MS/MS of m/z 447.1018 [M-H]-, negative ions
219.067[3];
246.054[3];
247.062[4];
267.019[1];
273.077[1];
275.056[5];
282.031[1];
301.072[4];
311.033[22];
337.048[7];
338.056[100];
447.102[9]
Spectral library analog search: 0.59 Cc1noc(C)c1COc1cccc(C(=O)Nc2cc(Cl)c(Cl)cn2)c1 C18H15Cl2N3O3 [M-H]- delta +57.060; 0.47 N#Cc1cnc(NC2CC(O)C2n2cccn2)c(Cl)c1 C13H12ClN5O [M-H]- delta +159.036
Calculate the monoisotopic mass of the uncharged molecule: 448.1102
Which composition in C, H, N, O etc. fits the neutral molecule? C24H18ClFN4O2
Which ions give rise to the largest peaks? 338.056 C17H11ClN4O2-; 337.048 C17H10ClN4O2-; 311.033 C15H8ClN4O2-; 301.072 C17H9N4O2-; 275.056 C15H7N4O2-; 247.062 C14H7N4O-
Equivalents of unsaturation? 17
Which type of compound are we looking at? Diazanaphthalenes / Benzodiazines
Predicted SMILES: C=CC(=O)Nc1ccc2ncnc(Nc3ccc(OCc4cccc(F)c4)c(Cl)c3)c2c1
Identity: Allitinib
Instrument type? Orbitrap ID-X, MSn scans merged into one pseudo-MS2
Collision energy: NCE 15/20/40/60 merged
